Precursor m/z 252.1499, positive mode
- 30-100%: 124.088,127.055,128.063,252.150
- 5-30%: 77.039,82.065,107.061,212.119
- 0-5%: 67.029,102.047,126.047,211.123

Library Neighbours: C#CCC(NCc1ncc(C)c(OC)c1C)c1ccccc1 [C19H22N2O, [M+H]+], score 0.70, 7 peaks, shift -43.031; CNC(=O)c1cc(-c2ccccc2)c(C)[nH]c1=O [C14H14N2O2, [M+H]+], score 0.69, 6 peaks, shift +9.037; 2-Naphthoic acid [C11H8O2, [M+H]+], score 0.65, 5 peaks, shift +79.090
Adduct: [M+H]+
Formula: C16H17N3
Diagnostic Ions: 77.039 = phenyl
Smiles: C#CCC(Nc1nc(C)cc(C)n1)c1ccccc1
Instrument: Bruker timsTOF Pro 2
Collision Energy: 20/40/60 eV combined
Ccs: 157.1
